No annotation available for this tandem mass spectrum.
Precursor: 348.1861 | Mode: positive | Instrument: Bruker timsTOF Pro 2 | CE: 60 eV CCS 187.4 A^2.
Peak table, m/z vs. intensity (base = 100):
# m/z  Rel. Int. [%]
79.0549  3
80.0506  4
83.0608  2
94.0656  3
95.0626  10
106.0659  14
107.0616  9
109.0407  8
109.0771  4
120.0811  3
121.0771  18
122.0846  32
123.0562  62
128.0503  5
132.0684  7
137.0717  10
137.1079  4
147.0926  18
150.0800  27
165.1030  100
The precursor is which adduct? [M+H]+. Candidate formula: C17H25N5OS. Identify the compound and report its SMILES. Cc1csc(N2CCN(C(=O)c3cn(C)nc3C(C)(C)C)CC2)n1.
